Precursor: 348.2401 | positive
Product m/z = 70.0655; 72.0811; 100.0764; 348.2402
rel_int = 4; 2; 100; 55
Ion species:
[M+H]+
Empirical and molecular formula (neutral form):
C18H29N5O2
PRECURSOR_FORMULA:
C18H30N5O2+
What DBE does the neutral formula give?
7
Structure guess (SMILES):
C1CN(c2nc(C)cc(C(C)C)n2)CCN1C(=O)CN1CCOCC1
Annotated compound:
1-{4-[4-methyl-6-(propan-2-yl)pyrimidin-2-yl]piperazin-1-yl}-2-(morpholin-4-yl)ethan-1-one
Instrument:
Bruker timsTOF Pro 2
Which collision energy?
stepped 20/40/60 eV
CCS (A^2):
196.7
